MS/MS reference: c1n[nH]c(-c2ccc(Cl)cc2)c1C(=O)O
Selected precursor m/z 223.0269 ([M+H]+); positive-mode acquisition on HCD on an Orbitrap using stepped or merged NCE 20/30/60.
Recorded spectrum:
strong (>30%): 205.016 [C10H6ClN2O+] 223.026 [C10H8ClN2O2+]
medium (5-30%): 150.010 178.005 129.010 139.006 123.000 149.015
weak (<5%): 138.010 117.057 142.053 [C9H6N2+] 179.037 [C9H8ClN2+]
